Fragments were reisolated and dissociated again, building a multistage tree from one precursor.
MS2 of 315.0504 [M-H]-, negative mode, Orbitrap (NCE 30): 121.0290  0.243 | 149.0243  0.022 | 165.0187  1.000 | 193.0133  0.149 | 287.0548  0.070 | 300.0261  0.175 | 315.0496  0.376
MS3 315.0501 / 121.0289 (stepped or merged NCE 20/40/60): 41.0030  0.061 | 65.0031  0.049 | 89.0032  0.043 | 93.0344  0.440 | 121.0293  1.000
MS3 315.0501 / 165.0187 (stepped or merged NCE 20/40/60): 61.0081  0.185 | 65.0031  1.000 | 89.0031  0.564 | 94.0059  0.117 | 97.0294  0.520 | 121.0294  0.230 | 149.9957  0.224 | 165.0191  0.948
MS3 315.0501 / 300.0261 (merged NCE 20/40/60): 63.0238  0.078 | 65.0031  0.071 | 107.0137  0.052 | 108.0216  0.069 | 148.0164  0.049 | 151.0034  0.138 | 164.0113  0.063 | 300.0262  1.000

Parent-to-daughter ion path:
C16H11O7-, minus C8H6O3 gives C8H5O4-
C16H11O7-, minus CH3 gives C15H8O7-
Question: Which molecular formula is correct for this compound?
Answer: C16H12O7
Question: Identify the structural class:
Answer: Flavonoids / Flavones
Question: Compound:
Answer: Rhamnetin
Question: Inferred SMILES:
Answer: COc1cc(O)c2c(=O)c(O)c(-c3ccc(O)c(O)c3)oc2c1
Question: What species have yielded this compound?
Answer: Vellozia streptophylla, Chromolaena odorata, Vitis vinifera, Rhamnus cathartica, among others
